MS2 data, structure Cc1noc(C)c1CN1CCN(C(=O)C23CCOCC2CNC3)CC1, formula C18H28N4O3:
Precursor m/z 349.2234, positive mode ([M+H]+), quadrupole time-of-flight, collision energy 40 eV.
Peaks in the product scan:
Big peaks [30-100%]	126.092 [C7H12NO+],110.061 [C6H8NO+]
Mid-size peaks [5-30%]	154.087 [C8H12NO2+],97.065 [C6H9O+],68.051 [C4H6N+],87.093 [C4H11N2+],82.066 [C5H8N+],240.172 [C12H22N3O2+],108.081 [C7H10N+],196.145 [C10H18N3O+]
Small peaks [0-5%]	79.055 [C6H7+],125.060 [C7H9O2+],94.066 [C6H8N+],81.071 [C6H9+]
